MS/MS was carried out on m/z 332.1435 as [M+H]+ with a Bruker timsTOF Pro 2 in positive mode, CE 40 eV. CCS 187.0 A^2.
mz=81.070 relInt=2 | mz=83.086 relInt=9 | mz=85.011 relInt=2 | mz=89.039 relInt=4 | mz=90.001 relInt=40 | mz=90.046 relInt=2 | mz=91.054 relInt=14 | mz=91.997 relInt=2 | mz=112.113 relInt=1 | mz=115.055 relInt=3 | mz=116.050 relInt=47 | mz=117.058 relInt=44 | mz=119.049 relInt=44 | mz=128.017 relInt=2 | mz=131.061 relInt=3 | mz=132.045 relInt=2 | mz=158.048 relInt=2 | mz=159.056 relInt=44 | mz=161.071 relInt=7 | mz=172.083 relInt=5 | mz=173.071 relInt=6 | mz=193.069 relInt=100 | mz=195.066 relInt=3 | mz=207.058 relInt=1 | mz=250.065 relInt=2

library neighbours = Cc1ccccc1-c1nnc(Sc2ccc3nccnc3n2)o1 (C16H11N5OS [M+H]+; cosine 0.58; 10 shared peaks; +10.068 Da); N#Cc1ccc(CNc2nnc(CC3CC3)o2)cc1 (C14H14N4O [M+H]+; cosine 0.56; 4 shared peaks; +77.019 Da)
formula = C17H21N3O2S
fragments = 159.056 C9H7N2O+; 91.054 C7H7+; 90.001 C2H4NOS+
smiles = Cc1ccccc1-c1nnc(SCC(=O)NC2CCCCC2)o1
